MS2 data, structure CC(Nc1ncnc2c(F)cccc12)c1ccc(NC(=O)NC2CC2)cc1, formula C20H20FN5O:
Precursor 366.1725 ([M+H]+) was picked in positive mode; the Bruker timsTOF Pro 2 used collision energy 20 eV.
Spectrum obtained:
120.081 39 C8H10N+
164.062 33 C8H7FN3+
203.119 100 C12H15N2O+
